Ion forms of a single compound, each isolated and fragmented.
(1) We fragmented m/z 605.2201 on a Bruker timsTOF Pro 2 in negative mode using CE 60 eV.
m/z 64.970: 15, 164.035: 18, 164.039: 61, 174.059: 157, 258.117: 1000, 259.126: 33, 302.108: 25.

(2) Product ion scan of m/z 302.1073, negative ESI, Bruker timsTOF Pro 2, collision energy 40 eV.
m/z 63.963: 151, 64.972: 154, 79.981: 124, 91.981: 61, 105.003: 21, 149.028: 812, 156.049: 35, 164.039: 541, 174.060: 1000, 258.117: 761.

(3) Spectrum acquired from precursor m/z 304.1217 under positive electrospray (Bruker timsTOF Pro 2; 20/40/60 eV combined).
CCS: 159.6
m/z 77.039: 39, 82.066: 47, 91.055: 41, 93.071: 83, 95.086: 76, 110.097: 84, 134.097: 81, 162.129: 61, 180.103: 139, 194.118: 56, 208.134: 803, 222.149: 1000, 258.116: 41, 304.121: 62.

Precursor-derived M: 303.1137 from 605.2201 as [2M-H]-, 303.1146 from 302.1073 as [M-H]-, 303.1144 from 304.1217 as [M+H]+.
1. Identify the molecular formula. C13H21NO5S
2. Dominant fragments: from the [M-H]- precursor, 258.117 C12H20NO3S-; 174.060 C7H12NO2S-; 164.039 C5H10NO3S-; 149.028 C5H9O3S-; 64.972 HO2S-
3. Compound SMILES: C1CC2(C(=O)O)CCCC2N1S(=O)(=O)C1(COC)CC1
